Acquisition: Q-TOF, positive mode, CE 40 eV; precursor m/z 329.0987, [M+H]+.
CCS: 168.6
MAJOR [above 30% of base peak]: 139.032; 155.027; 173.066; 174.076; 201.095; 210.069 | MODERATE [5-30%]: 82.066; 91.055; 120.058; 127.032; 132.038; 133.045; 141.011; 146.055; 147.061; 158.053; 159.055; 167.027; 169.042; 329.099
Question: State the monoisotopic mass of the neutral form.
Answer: 328.0902
Question: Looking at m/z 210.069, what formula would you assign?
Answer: C11H13ClNO+
Question: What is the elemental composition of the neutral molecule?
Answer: C14H15ClF2N4O
Question: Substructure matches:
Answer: tertiary amine, benzene ring, aryl chloride
Question: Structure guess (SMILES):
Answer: FC(F)c1nnc2n1CCN(CCOc1cccc(Cl)c1)C2
